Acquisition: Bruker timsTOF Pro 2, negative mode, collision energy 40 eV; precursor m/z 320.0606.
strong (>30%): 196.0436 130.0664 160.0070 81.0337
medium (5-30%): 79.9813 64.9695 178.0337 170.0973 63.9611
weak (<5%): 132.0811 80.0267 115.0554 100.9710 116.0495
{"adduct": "[M-H]-", "formula": "C15H15NO5S", "smiles": "Cc1oc(C(=O)O)cc1S(=O)(=O)NC1CCc2ccccc21", "name": "4-[(2,3-dihydro-1H-inden-1-yl)sulfamoyl]-5-methylfuran-2-carboxylic acid"}
